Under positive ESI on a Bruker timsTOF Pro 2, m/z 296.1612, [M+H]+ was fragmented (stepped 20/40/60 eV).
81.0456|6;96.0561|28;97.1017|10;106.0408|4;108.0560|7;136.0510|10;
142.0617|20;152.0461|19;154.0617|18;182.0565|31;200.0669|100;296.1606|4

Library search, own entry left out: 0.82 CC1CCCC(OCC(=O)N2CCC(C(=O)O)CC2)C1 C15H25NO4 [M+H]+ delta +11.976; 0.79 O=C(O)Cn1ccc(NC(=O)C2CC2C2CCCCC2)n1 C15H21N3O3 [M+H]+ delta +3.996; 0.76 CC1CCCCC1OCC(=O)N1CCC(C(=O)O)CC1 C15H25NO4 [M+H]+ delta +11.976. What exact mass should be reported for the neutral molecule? 295.1532. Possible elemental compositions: C14H27ClFNS (+0.8 ppm), C14H21N3O4 (+2.4 ppm), C17H20F3N (-2.9 ppm), C12H23F2N3OS (+3.2 ppm); 20 CHNOPSFCl formulas within 10 ppm. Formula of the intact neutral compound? C14H21N3O4. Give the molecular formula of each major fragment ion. 200.0669 C7H10N3O4+, 182.0565 C7H8N3O3+, 152.0461 C6H6N3O2+, 142.0617 C5H8N3O2+, 96.0561 C4H6N3+. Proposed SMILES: CC1CCCC(OCC(=O)Nc2ccn(CC(=O)O)n2)C1.
